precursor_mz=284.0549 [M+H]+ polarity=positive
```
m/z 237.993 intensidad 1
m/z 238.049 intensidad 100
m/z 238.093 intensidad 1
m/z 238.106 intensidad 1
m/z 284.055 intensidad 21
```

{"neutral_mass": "283.0479", "candidate_formulas": "C13H11F2NO2S (-0.8 ppm), C11H5F4N5 (-1.7 ppm), C10H9F4NO4 (+3.0 ppm); 23 CHNOPSFCl formulas within 5 ppm", "formula": "C13H11F2NO2S", "precursor_ion": "C13H12F2NO2S+", "neutral_losses": "CH2O2 (formic acid (or H2O + CO)) to 238.049", "smiles": "CC(C)(C(=O)O)c1csc(-c2c(F)cccc2F)n1", "instrument": "Orbitrap ID-X", "collision_energy": "NCE 20%"}
